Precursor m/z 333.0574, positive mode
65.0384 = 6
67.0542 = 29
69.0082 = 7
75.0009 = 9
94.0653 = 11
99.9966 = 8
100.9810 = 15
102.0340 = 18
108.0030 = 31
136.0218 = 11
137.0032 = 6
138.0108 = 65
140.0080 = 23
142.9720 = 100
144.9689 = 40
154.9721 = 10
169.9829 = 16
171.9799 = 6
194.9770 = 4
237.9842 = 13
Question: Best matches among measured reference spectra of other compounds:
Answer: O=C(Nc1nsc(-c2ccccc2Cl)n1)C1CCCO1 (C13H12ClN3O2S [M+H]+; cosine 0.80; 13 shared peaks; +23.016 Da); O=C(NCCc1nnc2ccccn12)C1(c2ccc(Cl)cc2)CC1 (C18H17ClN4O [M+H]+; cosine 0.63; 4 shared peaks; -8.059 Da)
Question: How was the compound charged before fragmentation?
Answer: [M+H]+
Question: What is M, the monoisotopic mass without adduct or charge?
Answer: 332.0499
Question: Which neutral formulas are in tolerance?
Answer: C15H13ClN4OS (+0.8 ppm), C10H18FO7PS (+1.9 ppm), C10H17ClO10 (-2.7 ppm), C20H10ClFN2 (-4.6 ppm), C8H15F2N4O4PS (-5.6 ppm); 104 CHNOPSFCl formulas within 10 ppm
Question: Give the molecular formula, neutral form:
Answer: C15H13ClN4OS
Question: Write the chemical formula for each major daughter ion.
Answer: 237.9842 C9H5ClN3OS+; 194.9770 C8H4ClN2S+; 102.0340 C7H4N+; 99.9966 C2H2N3S+; 94.0653 C6H8N+; 67.0542 C5H7+; 65.0384 C5H5+
Question: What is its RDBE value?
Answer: 11
Question: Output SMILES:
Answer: N#CC1(C(=O)Nc2nsc(-c3ccccc3Cl)n2)CCCC1
Question: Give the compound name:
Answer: N-[5-(2-chlorophenyl)-1,2,4-thiadiazol-3-yl]-1-cyanocyclopentane-1-carboxamide
Question: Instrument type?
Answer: Bruker timsTOF Pro 2
Question: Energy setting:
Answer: 60 eV
Question: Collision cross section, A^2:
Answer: 176.8
